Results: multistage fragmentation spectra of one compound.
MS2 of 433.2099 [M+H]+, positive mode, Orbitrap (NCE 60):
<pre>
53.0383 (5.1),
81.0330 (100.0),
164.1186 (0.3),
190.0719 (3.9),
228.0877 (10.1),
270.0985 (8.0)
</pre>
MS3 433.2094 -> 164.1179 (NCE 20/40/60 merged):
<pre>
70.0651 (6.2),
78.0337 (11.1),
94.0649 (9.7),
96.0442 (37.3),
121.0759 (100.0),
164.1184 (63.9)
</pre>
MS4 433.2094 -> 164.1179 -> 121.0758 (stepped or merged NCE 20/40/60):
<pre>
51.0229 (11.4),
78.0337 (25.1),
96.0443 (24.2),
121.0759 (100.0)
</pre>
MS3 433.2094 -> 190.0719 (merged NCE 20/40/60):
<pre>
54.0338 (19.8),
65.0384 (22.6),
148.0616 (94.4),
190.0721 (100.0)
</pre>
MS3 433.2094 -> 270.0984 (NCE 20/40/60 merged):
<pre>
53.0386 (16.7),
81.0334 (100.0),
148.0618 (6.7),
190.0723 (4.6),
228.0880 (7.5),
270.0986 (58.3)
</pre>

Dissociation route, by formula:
C22H25N8O2+ -(C13H11N5O2)-> C9H14N3+ -(C2H5N)-> C7H9N2+
C22H25N8O2+ -(C14H17N3O)-> C8H8N5O+
C22H25N8O2+ -(C9H13N3)-> C13H12N5O2+
Based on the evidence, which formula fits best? C22H24N8O2. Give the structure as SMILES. O=C(CCc1nnc2ccc(NCc3ccco3)nn12)N1CCN(c2ccccn2)CC1.
